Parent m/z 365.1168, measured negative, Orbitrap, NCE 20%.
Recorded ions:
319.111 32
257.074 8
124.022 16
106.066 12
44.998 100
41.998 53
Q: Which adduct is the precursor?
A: [M+HCOO]-
Q: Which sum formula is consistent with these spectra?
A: C16H20N2O3S
Q: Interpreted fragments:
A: 319.111 C16H19N2O3S-; 257.074 C14H13N2OS-; 124.022 C6H6NS-; 106.066 C7H8N-; 41.998 CNO-
Q: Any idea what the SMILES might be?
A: Cc1ccccc1NC(=O)NCC(OCCO)c1cccs1
